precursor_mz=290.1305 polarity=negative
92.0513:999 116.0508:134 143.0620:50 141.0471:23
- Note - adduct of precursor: [M-H]-
- What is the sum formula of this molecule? C18H17N3O
- Moieties: amide; benzene ring; pyrazole
- Compound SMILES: CCc1ccccc1NC(=O)c1cnn(-c2ccccc2)c1
- Instrument: Bruker timsTOF Pro 2
- Energy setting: 60 eV
- CCS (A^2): 175.4
